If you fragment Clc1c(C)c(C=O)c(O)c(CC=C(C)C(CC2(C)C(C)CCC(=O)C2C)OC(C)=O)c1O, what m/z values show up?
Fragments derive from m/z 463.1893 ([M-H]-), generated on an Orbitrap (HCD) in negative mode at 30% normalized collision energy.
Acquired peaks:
ions = [(403.1657, 100.0, "C23H28ClO4-"), (59.0137, 14.5, "C2H3O2-"), (265.0623, 3.5, "C14H14ClO3-"), (264.0545, 2.7, "C14H13ClO3-")]
